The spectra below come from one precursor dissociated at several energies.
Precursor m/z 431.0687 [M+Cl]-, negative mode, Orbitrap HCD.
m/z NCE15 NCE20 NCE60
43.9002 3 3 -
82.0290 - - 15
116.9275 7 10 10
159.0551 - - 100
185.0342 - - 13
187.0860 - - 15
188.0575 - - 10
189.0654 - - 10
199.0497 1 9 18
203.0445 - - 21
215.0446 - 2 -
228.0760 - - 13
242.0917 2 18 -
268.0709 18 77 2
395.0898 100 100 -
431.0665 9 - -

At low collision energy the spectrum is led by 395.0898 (C20H16ClN4O3-); at high energy, 159.0551 (C9H7N2O-) takes over.
Top-ranked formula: C20H17ClN4O3. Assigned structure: O=C(Cn1c(=O)cnc2cc(C(=O)NC3CC3)ccc21)Nc1ccc(Cl)cc1.
